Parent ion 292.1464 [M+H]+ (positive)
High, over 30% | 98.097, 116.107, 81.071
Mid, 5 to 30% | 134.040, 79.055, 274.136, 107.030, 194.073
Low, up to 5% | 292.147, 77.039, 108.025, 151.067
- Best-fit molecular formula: C15H18FN3O2
- Which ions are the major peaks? 274.136 C15H17FN3O+; 134.040 C8H5FN+; 116.107 C6H14NO+; 98.097 C6H12N+; 81.071 C6H9+
- Structural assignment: N#Cc1ccc(F)c(CNC(=O)NC2CCCCC2O)c1
- Instrument: Bruker timsTOF Pro 2
- Energy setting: 20/40/60 eV combined
- Collision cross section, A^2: 171.8
